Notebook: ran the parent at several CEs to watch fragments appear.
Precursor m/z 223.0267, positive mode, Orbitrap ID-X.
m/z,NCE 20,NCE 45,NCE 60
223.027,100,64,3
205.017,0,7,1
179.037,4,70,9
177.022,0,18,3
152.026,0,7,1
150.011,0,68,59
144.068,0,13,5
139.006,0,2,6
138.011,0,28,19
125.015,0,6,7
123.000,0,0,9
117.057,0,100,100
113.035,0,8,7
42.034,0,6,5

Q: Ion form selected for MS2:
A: [M+H]+
Q: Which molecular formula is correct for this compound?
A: C10H7ClN2O2
Q: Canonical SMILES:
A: O=C(O)c1cncn1-c1ccccc1Cl
